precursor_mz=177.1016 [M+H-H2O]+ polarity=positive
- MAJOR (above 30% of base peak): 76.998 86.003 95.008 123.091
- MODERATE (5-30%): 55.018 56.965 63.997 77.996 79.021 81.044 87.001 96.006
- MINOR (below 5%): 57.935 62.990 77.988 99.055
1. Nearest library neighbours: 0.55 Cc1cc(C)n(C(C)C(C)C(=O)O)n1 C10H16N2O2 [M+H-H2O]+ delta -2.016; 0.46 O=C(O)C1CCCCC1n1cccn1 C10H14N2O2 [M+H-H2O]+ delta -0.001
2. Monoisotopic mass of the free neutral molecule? 194.1055
3. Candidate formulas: C5H15ClN6 (+1.1 ppm), C10H14N2O2 (-3.3 ppm)
4. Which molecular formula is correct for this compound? C10H14N2O2
5. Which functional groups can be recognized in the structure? carboxylic acid, pyrazole
6. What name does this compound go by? 3-(4,5,6,7-tetrahydro-1H-indazol-1-yl)propanoic acid
7. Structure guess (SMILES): C1CCCc2c1cnn2CCC(=O)O
8. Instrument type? Orbitrap ID-X
9. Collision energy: 60% (normalized)
